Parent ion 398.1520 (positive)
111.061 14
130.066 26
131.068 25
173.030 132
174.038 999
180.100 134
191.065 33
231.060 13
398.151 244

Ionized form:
[M+H]+
Which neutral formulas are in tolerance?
C12H22F2N7O4P (+2.1 ppm), C19H22F3N3OS (+2.9 ppm), C10H26ClF2N7O3S (-6.8 ppm); 127 CHNOPSFCl formulas within 10 ppm
Elemental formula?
C19H22F3N3OS
Write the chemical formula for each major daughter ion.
180.100 C8H13F3N+
How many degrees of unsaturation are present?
9
Annotated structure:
c1(C(NC(=O)CNC2CCCCC2C(F)(F)F)c2nccs2)ccccc1
Substance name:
N-[phenyl(1,3-thiazol-2-yl)methyl]-2-{[2-(trifluoromethyl)cyclohexyl]amino}acetamide
Which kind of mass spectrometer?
Bruker timsTOF Pro 2
Which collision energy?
stepped 20/40/60 eV
Collision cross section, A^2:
186.3
